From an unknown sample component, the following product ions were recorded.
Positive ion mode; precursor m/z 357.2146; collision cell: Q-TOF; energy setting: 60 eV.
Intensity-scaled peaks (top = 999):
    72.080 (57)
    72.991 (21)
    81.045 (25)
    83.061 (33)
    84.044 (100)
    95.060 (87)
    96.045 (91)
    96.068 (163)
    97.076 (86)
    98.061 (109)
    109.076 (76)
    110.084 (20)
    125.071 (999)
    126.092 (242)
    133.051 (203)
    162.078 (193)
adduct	[M+H]+
formula	C17H24N8O
smiles	CCN1CCOC(CNc2ncnc3c2cnn3C)C1c1cncn1C
